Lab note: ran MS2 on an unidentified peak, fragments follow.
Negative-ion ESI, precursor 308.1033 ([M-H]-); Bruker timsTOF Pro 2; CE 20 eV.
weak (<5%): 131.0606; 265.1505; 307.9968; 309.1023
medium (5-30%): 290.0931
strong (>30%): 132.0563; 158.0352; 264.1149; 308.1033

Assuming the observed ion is [M-H]-, M is 308.1033 + 1.0073 = 309.1106 Da.
39 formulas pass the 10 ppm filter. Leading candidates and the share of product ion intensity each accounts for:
C11H16N7O2P +0.9 ppm, 98%
C17H15N3O3 -2.5 ppm, 98%
C10H12FN9O2 +2.5 ppm, 98%
C14H16FN3O4 -6.2 ppm, 98%
C15H20NO4P -7.8 ppm, 98%
Fragment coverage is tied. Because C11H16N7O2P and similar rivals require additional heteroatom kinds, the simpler C17H15N3O3 is chosen (-2.5 ppm; RDBE 12).
Explained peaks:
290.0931 C17H12N3O2-, loss of water (H2O)
264.1149 C16H14N3O-, loss of carbon dioxide (CO2)
158.0352 C8H4N3O-, loss of C9H10O2
132.0563 C7H6N3-, loss of C10H8O3
Substructures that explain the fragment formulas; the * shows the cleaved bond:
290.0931 *C(=O)c1ccccc1CCC(=O)Nc1nc2ccccc2[nH]1
264.1149 *c1ccccc1CCC(=O)Nc1nc2ccccc2[nH]1
158.0352 *C(=O)Nc1nc2ccccc2[nH]1
132.0563 *Nc1nc2ccccc2[nH]1
Structure: O=C(CCc1ccccc1C(=O)O)Nc1nc2ccccc2[nH]1 (C17H15N3O3).
